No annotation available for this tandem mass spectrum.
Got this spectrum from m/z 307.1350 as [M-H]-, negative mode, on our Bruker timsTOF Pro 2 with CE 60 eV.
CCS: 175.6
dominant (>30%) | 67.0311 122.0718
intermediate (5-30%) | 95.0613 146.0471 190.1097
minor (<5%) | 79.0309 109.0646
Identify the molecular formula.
C13H20N6OS
SMILES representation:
COC(C)c1nsc(NC(C)c2nnc3n2CCCC3)n1
